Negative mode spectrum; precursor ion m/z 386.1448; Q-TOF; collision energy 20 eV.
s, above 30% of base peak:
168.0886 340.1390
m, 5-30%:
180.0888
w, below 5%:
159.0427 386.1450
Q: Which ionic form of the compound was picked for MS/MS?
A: [M+HCOO]-
Q: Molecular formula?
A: C15H18F3N5O
Q: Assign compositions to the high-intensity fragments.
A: 340.1390 C15H17F3N5O-, 180.0888 C7H10N5O-, 168.0886 C6H10N5O-
Q: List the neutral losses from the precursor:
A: CH2O2 (formic acid from the adduct) to 340.1390
Q: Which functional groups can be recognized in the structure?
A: urea, benzene ring, trifluoromethyl
Q: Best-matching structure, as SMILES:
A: CC(NC(=O)NCCc1ccc(C(F)(F)F)cc1)c1nncn1C
